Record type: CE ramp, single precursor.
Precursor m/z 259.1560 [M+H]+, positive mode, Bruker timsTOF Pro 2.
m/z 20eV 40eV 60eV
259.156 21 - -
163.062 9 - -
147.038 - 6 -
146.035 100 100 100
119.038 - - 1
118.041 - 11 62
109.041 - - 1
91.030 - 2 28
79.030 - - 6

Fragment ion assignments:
146.035 C7H4N3O+; 118.041 C6H4N3+
Top-ranked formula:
C14H18N4O
Give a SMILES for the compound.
CC1CCCCC1NC(=O)c1cnn2cccnc12
